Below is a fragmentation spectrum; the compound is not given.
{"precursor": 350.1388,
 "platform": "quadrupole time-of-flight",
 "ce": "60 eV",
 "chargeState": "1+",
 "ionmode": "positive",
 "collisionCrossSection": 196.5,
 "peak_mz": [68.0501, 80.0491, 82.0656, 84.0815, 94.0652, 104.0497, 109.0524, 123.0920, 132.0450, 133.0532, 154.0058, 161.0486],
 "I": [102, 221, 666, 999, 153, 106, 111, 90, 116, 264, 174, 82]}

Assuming [M+H]+, what neutral mass results? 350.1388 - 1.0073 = 349.1315 Da.
For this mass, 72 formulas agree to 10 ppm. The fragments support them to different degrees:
C11H17F2N7O4 +1.5 ppm, 100%
C14H19N7O2S -1.6 ppm, 100%
C16H20ClN5O2 +2.8 ppm, 100%
C15H20N5O3P +3.3 ppm, 100%
C14H16FN7O3 +4.7 ppm, 100%
Coverage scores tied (C16H20ClN5O2, C11H17F2N7O4); formula set to C16H20ClN5O2 (+2.8 ppm, RDBE 9).
Reading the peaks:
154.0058 C7H5ClNO+, loss of C9H16N4O
132.0450 C8H6NO+, loss of C8H15ClN4O
104.0497 C7H6N+, loss of C9H15ClN4O2
84.0815 C5H10N+, loss of C11H11ClN4O2; tetrahydropyridinium (piperidine type)
82.0656 C5H8N+, loss of C11H13ClN4O2
68.0501 C4H6N+, loss of C12H15ClN4O2
Bond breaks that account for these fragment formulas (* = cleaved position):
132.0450 *Nc1cccc(*)c1OCC
84.0815 *C1CCNCC1
82.0656 *C1CCNCC1
68.0501 *CCNCC*
Taken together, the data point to CCOc1c(Cl)cccc1NC(=O)c1cn(C2CCNCC2)nn1 (C16H20ClN5O2).
